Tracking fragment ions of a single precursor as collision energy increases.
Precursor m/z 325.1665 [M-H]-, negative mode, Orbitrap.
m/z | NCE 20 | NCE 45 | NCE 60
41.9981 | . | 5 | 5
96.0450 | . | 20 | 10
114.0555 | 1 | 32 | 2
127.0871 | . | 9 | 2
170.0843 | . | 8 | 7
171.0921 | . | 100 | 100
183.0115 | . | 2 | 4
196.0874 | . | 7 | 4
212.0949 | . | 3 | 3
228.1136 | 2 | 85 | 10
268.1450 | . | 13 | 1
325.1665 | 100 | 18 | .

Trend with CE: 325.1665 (C18H21N4O2-) dominant early, 171.0921 (C11H11N2-) dominant late.
Main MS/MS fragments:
268.1450 C16H18N3O-, 228.1136 C13H14N3O-, 171.0921 C11H11N2-, 96.0450 C5H6NO-
What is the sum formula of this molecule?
C18H22N4O2
Elucidated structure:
c1(-c2nc(C(=O)N3CC(=O)N(C)C(C)C3)c(C)[nH]2)cccc(C)c1
